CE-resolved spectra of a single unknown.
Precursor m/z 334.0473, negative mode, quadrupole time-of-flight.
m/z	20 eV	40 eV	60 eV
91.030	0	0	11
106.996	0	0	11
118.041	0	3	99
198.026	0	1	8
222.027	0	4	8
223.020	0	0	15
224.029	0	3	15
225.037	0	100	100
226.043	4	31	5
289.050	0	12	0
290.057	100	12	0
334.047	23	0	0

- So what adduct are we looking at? [M-H]-
- Note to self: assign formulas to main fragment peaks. 290.057 C14H10F2N3S-; 289.050 C14H9F2N3S-; 224.029 C12H6N3S-; 91.030 C5H3N2-
- Top-ranked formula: C15H11F2N3O2S
- Please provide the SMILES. O=C(O)c1ccc2nc(C=Cc3cnn(CC(F)F)c3)sc2c1
